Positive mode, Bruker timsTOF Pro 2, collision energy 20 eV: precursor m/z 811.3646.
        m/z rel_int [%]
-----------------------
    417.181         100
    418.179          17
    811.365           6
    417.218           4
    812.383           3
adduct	[2M+Na]+
formula	C23H26N2O4
groups	amide; lactam; phenol; benzene ring
name	4-(8-hydroxy-2,3,4,5-tetrahydro-1,4-benzoxazepine-4-carbonyl)-1-(2,4,6-trimethylphenyl)pyrrolidin-2-one
smiles	Cc1cc(C)c(N2CC(C(=O)N3CCOc4cc(O)ccc4C3)CC2=O)c(C)c1
